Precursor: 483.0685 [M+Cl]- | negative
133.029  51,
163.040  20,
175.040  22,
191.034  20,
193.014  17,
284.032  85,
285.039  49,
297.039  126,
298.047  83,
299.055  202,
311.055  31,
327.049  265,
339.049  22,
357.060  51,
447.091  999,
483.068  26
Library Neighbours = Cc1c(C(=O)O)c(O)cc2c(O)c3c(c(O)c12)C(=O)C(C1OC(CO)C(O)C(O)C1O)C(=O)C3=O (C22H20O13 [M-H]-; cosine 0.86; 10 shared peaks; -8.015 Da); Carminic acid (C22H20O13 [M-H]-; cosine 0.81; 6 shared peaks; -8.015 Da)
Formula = C21H20O11
Fragments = 447.091 C21H19O11-; 133.029 C8H5O2-
Neutral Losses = ClH (hydrogen chloride) to 447.091
Class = Phenylpropanoids and polyketides > Flavonoids > Flavonoid glycosides
Np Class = Shikimates and Phenylpropanoids / Flavonoids / Flavones
Groups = phenol; alcohol; benzene ring
Smiles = O=c1cc(-c2ccc(O)c(O)c2)oc2c(C3OC(CO)C(O)C(O)C3O)c(O)cc(O)c12
Name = Orientin
Reported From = Passiflora incarnata, Vitex polygama, Trollius chinensis, Retama sphaerocarpa and 89 more
Instrument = Orbitrap ID-X, MSn scans merged into one pseudo-MS2
Collision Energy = merged NCE 15/20/40/60
